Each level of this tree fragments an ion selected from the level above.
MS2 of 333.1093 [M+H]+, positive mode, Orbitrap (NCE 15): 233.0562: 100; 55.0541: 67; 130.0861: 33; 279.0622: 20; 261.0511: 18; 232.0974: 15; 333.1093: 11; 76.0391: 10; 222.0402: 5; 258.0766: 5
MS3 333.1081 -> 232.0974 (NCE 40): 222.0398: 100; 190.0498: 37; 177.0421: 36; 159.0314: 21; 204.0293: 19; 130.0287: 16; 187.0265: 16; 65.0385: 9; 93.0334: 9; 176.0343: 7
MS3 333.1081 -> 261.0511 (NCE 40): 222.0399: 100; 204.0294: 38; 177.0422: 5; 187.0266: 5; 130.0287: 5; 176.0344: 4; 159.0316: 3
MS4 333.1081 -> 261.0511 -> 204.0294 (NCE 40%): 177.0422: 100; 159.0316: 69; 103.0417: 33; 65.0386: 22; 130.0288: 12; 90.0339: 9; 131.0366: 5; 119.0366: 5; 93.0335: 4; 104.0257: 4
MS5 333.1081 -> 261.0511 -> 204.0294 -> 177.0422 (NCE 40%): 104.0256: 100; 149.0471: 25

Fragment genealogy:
C16H17N2O6+ -(C3H3NO3)-> C13H14NO3+
C16H17N2O6+ -(C4H8O)-> C12H9N2O5+ -(C2H3NO)-> C10H6NO4+
{"formula": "C16H16N2O6", "class": "Organic acids and derivatives > Carboxylic acids and derivatives > Amino acids, peptides, and analogues", "name": "Desidustat", "smiles": "c12ccccc1c(O)c(C(=O)NCC(=O)O)c(=O)n2OCC1CC1"}
